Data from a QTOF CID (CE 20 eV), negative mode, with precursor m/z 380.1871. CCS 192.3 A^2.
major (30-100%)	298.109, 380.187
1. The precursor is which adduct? [M-H]-
2. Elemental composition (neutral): C23H27NO4
3. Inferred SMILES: O=C(c1ccc(OC2CCCCC2)cc1)N1CCOC(c2cccc(O)c2)C1
